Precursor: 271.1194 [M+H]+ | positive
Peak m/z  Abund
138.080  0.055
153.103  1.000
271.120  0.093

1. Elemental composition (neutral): C14H14N4O2
2. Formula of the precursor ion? C14H15N4O2+
3. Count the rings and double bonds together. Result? 10
4. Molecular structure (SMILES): CCN(C(=O)c1cc(C#N)c[nH]1)c1ccc(OC)nc1
5. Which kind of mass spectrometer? Bruker timsTOF Pro 2
6. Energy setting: 20 eV
7. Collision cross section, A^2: 168.4
